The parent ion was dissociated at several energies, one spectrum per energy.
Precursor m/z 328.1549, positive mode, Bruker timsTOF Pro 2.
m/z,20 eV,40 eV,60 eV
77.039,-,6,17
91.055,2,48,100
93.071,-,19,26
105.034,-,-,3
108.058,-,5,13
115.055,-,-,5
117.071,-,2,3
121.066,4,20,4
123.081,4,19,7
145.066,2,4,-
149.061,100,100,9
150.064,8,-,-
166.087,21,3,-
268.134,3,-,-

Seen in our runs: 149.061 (C9H9O2+) tops the low-energy scan, 91.055 (C7H7+) tops the high-energy scan.
1. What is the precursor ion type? [M+H]+
2. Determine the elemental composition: C19H21NO4
3. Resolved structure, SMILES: COc1cccc(C(=O)NC(CC(=O)O)c2cccc(C)c2)c1C
